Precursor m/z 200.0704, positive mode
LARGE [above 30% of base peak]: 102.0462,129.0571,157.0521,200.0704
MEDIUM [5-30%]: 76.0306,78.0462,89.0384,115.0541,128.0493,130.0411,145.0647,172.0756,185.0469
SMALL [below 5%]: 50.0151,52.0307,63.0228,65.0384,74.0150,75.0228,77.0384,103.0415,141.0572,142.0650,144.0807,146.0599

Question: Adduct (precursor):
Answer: [M+H-H2O]+
Question: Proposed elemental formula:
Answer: C12H11NO3
Question: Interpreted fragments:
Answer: 185.0469 C11H7NO2+, 157.0521 C10H7NO+, 129.0571 C9H7N+
Question: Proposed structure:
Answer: c1(OC)cccc(-c2c[nH]cc2C(=O)O)c1
Question: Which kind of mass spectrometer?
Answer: Orbitrap ID-X, MSn scans merged into one pseudo-MS2
Question: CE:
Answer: stepped or merged NCE 20/40/45/60
